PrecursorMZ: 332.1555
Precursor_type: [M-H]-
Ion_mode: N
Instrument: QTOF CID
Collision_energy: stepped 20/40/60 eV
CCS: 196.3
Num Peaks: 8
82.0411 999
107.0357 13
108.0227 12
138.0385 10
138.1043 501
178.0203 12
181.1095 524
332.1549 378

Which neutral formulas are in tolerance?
C16H23N5OS (+1.3 ppm), C14H25FN3O3P (+3.1 ppm), C21H20FN3 (-4.1 ppm), C16H28FNOS2 (+9.4 ppm); 34 CHNOPSFCl formulas within 10 ppm
So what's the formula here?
C16H23N5OS
Which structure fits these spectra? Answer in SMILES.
n1c(CCNC(=O)Nc2ccnn2C(C)(C)C)sc2c1CCC2
Proposed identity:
3-(1-tert-butyl-1H-pyrazol-5-yl)-1-(2-{4H,5H,6H-cyclopenta[d][1,3]thiazol-2-yl}ethyl)urea
